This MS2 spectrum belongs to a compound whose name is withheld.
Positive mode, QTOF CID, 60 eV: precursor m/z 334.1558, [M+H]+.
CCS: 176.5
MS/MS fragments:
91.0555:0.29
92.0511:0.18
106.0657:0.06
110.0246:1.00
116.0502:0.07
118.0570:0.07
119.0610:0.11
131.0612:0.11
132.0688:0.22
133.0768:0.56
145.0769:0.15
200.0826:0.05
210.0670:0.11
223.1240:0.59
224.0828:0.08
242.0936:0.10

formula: C20H19N3O2
smiles: Cc1ocnc1C(=O)N1CCN(Cc2ccccc2)c2ccccc21
name: 1-benzyl-4-(5-methyl-1,3-oxazole-4-carbonyl)-1,2,3,4-tetrahydroquinoxaline
